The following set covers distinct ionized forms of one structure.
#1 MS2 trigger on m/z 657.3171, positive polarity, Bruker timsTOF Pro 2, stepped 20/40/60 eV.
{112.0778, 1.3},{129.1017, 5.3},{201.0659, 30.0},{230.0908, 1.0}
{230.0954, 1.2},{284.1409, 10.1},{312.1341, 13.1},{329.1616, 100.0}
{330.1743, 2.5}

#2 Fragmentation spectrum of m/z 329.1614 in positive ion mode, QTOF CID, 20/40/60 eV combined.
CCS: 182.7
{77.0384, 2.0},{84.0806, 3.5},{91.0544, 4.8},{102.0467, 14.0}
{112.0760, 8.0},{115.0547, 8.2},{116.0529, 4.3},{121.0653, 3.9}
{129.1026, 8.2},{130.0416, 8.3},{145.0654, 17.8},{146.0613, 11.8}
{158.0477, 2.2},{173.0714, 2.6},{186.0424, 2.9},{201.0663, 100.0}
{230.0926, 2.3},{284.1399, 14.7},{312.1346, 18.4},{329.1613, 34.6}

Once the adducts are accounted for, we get 328.1549 from 657.3171 as [2M+H]+, 328.1541 from 329.1614 as [M+H]+.
1. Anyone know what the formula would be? C17H20N4O3
2. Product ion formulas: from the [M+H]+ precursor, 312.1346 C17H18N3O3+, 284.1399 C16H18N3O2+, 201.0663 C11H9N2O2+, 130.0416 C7H4N3+, 129.1026 C6H13N2O+
3. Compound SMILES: COc1cccc(-c2cc(C(=O)N3CCC(C(N)=O)CC3)[nH]n2)c1
